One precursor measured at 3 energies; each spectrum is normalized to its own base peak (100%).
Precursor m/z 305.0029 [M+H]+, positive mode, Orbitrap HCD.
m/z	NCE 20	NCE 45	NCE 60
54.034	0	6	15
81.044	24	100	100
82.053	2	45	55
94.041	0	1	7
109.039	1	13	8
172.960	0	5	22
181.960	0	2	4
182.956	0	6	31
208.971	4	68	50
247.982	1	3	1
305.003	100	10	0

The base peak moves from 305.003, C12H10BrN4O+, at the lowest energy to 81.044, C4H5N2+, at the highest.
Anyone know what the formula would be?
C12H9BrN4O
Please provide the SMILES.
Brc1cccc(-c2noc(Cn3ccnc3)n2)c1
